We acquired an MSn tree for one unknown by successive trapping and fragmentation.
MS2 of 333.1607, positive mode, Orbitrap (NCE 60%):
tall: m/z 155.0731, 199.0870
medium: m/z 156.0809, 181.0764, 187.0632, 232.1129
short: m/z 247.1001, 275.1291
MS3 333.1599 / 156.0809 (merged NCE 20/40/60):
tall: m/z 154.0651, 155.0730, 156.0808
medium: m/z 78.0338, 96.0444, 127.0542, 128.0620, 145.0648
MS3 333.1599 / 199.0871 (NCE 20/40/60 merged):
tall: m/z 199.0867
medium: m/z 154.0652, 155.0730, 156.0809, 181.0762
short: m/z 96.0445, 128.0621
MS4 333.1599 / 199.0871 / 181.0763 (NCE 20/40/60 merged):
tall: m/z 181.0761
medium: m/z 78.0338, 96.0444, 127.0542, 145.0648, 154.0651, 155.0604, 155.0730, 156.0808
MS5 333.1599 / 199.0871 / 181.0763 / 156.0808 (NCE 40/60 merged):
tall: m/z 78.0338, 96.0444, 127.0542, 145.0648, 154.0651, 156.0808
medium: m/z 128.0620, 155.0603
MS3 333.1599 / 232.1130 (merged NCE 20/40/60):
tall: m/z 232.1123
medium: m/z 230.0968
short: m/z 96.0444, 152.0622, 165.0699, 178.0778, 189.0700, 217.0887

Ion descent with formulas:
C21H21N2O2+, minus C10H11NO2 gives C11H10N+
C21H21N2O2+, minus C9H10O gives C12H11N2O+, minus H2O gives C12H9N2+
- which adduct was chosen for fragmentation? [M+H]+
- Molecular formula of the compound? C21H20N2O2
- Report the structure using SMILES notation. COc1cccc(C(C)NC(=O)c2ccc(-c3ccncc3)cc2)c1
- Which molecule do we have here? ROCK inhibitor-2
